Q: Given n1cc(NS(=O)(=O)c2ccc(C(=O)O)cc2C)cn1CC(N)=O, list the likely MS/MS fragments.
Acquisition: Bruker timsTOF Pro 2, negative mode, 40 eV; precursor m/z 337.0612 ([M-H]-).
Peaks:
155.0174 999 C7H7O2S-
235.0428 567
135.0453 459 C8H7O2-
151.0399 281
199.0072 199 C8H7O4S-
91.0550 153 C7H7-
250.0655 88 C11H12N3O2S-
154.0100 78
171.0814 46
107.0489 42 C7H7O-
